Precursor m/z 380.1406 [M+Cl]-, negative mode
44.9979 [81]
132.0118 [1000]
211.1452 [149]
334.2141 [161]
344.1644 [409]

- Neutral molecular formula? C15H27N3O4S
- Which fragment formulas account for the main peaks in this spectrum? 344.1644 C15H26N3O4S-; 211.1452 C11H19N2O2-; 132.0118 C4H6NO2S-
- Losses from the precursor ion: ClH (hydrogen chloride) to 344.1644
- Which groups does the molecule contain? amide, lactam, sulfonamide, piperazine
- Structure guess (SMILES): CC(C)N1C(=O)CN(C(=O)CC2(C)CCS(=O)(=O)N2)CC1(C)C
- Instrument: Orbitrap ID-X
- CE: NCE 20%
